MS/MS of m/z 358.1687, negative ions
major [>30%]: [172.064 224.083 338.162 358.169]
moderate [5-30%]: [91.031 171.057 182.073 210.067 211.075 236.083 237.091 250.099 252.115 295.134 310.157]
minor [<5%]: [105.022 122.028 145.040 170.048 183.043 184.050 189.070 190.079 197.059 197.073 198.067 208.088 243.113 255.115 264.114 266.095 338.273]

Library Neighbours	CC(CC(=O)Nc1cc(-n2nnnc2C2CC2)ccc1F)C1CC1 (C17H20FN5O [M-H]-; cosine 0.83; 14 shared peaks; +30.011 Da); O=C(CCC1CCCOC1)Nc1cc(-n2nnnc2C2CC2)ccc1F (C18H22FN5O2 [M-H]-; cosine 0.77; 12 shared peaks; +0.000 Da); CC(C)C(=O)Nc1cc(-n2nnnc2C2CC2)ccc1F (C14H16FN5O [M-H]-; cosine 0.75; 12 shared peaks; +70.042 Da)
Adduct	[M-H]-
Neutral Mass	359.1758
Formula	C18H22FN5O2
Fragments	338.162 C18H20N5O2-; 211.075 C14H11O2-
Rdbe	10
Groups	amide; benzene ring; aryl fluoride
Smiles	CC(C(=O)Nc1cc(-n2nnnc2C2CC2)ccc1F)C1CCOCC1
Name	N-[5-(5-cyclopropyl-1H-1,2,3,4-tetrazol-1-yl)-2-fluorophenyl]-2-(oxan-4-yl)propanamide
Instrument	Bruker timsTOF Pro 2
Collision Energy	stepped 20/40/60 eV
Ccs	188.4
